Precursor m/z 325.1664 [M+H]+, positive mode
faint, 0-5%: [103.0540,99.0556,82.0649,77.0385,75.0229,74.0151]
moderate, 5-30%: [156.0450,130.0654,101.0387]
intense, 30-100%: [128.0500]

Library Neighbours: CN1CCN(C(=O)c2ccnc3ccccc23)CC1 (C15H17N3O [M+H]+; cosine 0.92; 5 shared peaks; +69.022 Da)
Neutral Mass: 324.1586
Formula: C18H20N4O2
Diagnostic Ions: 77.0385 = phenyl
Name: 1-[1-(quinoline-4-carbonyl)piperidin-3-yl]imidazolidin-2-one
Smiles: c12ccccc1nccc2C(=O)N1CCCC(N2CCNC2=O)C1
Instrument: Bruker timsTOF Pro 2
Collision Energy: 60 eV
Ccs: 173.4
